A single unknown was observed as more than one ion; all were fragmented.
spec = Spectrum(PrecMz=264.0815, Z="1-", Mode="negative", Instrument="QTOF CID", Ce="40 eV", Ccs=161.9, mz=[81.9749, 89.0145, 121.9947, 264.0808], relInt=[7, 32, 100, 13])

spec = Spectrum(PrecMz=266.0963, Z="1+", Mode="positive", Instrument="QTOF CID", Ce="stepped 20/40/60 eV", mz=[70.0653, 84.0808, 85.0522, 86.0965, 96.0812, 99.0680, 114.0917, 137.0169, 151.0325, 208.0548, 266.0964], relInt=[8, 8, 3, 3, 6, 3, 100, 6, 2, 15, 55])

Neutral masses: 265.0888 from 264.0815 as [M-H]-, 265.0890 from 266.0963 as [M+H]+.
Provide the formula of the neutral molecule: C12H15N3O2S. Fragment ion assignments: from the [M+H]+ precursor, 208.0548 C9H10N3OS+; 137.0169 C6H5N2S+; 114.0917 C6H12NO+; 84.0808 C5H10N+; 70.0653 C4H8N+. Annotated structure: CC1CN(CC(=O)Nc2sccc2C#N)CCO1.
